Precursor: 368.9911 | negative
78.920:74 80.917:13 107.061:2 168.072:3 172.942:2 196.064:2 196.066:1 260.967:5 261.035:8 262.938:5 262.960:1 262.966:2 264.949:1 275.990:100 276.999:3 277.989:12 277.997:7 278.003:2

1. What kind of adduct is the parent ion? [M-H]-
2. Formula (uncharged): C14H15BrN2O3S
3. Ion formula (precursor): C14H14BrN2O3S-
4. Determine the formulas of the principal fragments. 262.938 C8H8BrO3S-; 261.035 C12H9N2O3S-; 78.920 Br-
5. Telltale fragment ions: 78.920 = bromide
6. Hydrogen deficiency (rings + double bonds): 8
7. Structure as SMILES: CCOc1cc(S(=O)(=O)Nc2ncccc2C)ccc1Br
8. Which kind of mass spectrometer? Bruker timsTOF Pro 2
9. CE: 40 eV
10. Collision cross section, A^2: 176.7
